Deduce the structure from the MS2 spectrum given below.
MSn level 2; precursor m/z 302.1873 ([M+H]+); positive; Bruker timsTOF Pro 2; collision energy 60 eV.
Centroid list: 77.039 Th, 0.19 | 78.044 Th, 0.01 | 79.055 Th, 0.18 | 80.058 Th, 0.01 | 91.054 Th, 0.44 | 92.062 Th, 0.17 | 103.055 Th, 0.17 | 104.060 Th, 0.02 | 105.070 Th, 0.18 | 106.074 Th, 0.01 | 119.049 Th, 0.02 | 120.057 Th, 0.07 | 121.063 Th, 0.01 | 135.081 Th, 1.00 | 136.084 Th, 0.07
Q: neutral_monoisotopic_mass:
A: 301.1790
Q: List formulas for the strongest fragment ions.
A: 135.081 C9H11O+; 91.054 C7H7+; 77.039 C6H5+
Q: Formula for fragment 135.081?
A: C9H11O+
Q: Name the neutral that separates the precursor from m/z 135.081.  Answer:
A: C8H13N3O
Q: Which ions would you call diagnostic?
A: 91.054 = benzyl/tropylium, 77.039 = phenyl
Q: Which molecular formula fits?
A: C17H23N3O2
Q: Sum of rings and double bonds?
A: 8
Q: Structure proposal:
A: COc1ccc(CN2CCC(c3nc(C)no3)CC2)c(C)c1
Q: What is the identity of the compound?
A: 1-[(4-methoxy-2-methylphenyl)methyl]-4-(3-methyl-1,2,4-oxadiazol-5-yl)piperidine
